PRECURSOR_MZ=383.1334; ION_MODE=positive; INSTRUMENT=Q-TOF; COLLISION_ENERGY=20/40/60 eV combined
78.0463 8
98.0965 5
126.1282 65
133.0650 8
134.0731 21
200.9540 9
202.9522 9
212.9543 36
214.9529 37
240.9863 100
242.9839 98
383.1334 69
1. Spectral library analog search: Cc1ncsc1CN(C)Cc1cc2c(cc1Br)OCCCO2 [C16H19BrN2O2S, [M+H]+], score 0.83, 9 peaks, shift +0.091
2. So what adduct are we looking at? [M+H]+
3. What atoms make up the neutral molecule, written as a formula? C18H27BrN2O2
4. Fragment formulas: 240.9863 C10H10BrO2+, 212.9543 C8H6BrO2+, 200.9540 C7H6BrO2+, 134.0731 C9H10O+, 133.0650 C9H9O+, 126.1282 C8H16N+, 98.0965 C6H12N+, 78.0463 C6H6+
5. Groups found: secondary amine, tertiary amine, benzene ring, piperidine, aryl bromide
6. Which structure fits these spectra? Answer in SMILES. CCCN1CCC(NCc2cc(Br)c3c(c2)OCCCO3)CC1
